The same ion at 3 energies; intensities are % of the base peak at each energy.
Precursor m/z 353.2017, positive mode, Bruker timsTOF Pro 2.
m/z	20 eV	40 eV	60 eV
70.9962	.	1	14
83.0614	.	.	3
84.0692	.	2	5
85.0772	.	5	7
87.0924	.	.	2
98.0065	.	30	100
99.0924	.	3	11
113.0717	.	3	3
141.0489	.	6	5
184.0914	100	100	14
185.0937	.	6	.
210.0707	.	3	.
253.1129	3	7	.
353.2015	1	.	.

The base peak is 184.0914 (C8H14N3S+) when the collision energy is low and 98.0065 (C4H4NS+) when it is high.
Adduct: [M+H]+
Fragments: 184.0914 C8H14N3S+, 99.0924 C5H11N2+, 98.0065 C4H4NS+
Formula: C17H28N4O2S
Name: N-[2-(cyclohexyloxy)ethyl]-4-[(1,3-thiazol-4-yl)methyl]piperazine-1-carboxamide
Smiles: O=C(NCCOC1CCCCC1)N1CCN(Cc2cscn2)CC1
